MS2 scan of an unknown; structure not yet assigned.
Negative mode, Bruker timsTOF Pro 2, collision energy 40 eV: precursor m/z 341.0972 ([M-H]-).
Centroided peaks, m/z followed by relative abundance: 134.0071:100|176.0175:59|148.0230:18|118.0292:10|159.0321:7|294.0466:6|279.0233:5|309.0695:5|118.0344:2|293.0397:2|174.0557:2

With [M-H]- as the ion type, we get M = 341.0972 + 1.0073 = 342.1045.
formula_candidates=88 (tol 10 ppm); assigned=C18H18N2O3S; error=+1.9 ppm; rdbe=11
Fragment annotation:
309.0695 C17H13N2O2S-, loss of methanol (CH4O)
294.0466 C16H10N2O2S-, loss of C2H7O
279.0233 C15H7N2O2S-, loss of C3H10O
176.0175 C9H6NOS-, loss of C9H11NO2
134.0071 C7H4NS-, loss of C11H13NO3
Annotated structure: N-[2-methoxy-1-(3-methoxyphenyl)ethyl]-1,3-benzothiazole-6-carboxamide (C18H18N2O3S), COCC(NC(=O)c1ccc2ncsc2c1)c1cccc(OC)c1
